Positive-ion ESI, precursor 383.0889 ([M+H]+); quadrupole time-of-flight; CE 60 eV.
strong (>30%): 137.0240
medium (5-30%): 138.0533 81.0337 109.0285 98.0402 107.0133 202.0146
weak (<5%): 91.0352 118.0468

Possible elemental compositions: C18H12F2N6S (+1.1 ppm), C14H17F3N2O5S (+1.6 ppm), C11H19ClN6O5S (-2.6 ppm), C13H16F6O6 (-9.1 ppm); 193 CHNOPSFCl formulas within 10 ppm
So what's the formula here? C14H17F3N2O5S
Exercise: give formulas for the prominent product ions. 138.0533 C5H7F3N+; 109.0285 C6H5O2+; 81.0337 C5H5O+
Structure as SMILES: CN(C)S(=O)(=O)C1CN(C(=O)c2c(O)cccc2O)CC1C(F)(F)F
Structure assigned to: rac-(3R,4R)-1-(2,6-dihydroxybenzoyl)-N,N-dimethyl-4-(trifluoromethyl)pyrrolidine-3-sulfonamide
